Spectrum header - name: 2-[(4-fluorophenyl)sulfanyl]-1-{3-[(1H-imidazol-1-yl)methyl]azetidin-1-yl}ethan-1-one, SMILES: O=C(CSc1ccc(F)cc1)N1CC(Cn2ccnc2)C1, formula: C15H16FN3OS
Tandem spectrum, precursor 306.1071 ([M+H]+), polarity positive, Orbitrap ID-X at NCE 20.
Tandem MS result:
picco 70.065: 6
picco 107.060: 11
picco 109.076: 2
picco 138.102: 5
picco 306.107: 100
